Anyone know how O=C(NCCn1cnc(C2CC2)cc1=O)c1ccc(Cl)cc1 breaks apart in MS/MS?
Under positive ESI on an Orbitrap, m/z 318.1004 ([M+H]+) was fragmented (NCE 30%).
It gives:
dominant, 30-100%	182.0366 [C9H9ClNO+]
intermediate, 5-30%	137.0706 [C7H9N2O+],138.9942 [C7H4ClO+]
